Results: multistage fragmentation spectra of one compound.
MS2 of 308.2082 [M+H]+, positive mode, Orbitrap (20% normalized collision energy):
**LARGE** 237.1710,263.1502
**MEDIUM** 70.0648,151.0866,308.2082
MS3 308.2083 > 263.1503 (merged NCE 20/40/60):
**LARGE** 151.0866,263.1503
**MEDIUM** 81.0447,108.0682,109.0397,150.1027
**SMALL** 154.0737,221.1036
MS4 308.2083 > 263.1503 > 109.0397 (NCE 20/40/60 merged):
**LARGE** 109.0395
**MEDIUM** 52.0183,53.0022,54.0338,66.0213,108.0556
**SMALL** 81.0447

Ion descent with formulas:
C15H26N5O2+ -(C2H7N)-> C13H19N4O2+ -(C8H14N2O)-> C5H5N2O+
What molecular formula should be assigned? C15H25N5O2
Putative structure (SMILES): CCNC(=O)N1CCC(NC(=O)c2cc(C(C)C)nn2C)C1
